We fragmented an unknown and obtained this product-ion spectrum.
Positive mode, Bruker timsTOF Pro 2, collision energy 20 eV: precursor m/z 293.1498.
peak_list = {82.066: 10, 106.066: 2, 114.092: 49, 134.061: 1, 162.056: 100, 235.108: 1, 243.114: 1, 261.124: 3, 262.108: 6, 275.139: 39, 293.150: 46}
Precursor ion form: [M+H]+
Monoisotopic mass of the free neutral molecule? 292.1423
Proposed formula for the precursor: C15H21N2O4+
Peak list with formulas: 275.139 C15H19N2O3+; 262.108 C14H16NO4+; 162.056 C9H8NO2+; 114.092 C6H12NO+; 82.066 C5H8N+
Label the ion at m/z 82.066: C5H8N+
Precursor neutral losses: H2O (water) to 275.139, CH5N (methylamine) to 262.108
Molecular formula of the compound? C15H20N2O4
In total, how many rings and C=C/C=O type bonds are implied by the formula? 7
Substructures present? amide, alcohol, methoxy, benzene ring, pyrrolidine
What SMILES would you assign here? CNC(=O)c1cccc(C(=O)N2CC(OC)CC2CO)c1
